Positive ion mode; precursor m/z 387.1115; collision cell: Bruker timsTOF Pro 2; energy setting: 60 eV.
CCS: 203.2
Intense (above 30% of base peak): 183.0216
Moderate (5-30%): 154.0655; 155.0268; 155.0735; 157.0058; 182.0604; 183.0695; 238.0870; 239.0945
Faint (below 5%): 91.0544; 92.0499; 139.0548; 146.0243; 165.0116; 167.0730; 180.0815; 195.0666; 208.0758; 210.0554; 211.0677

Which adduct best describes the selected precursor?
[M+H]+
Calculate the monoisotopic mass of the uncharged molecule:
386.1033
Composition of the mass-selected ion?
C20H20ClN2O4+
What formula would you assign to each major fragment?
238.0870 C15H12NO2+, 183.0216 C9H8ClO2+, 155.0268 C8H8ClO+
Any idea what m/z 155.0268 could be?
C8H8ClO+
Which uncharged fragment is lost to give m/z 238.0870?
C5H8ClNO2
Characteristic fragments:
91.0544 = benzyl/tropylium
Deduce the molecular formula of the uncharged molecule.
C20H19ClN2O4
Index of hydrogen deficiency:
12
Substructure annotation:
amide, benzene ring, aryl chloride
Suggested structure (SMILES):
O=C(Cc1cc(Cl)c2c(c1)OCCO2)Nc1cccc(C(=O)NC2CC2)c1
